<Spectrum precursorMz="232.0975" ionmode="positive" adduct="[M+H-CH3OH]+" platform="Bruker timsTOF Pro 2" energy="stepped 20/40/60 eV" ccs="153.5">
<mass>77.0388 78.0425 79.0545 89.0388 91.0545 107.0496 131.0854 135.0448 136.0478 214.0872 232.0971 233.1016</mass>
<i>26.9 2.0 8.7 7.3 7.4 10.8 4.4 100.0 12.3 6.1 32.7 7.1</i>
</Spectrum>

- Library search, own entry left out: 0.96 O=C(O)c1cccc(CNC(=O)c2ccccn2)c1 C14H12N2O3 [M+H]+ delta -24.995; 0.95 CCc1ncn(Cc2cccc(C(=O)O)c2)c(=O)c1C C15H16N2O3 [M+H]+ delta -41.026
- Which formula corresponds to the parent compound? C14H17NO4
- Functional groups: carboxylic acid; amide; methoxy; benzene ring
- Which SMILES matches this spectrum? COC(C(=O)NCc1cccc(C(=O)O)c1)C1CC1
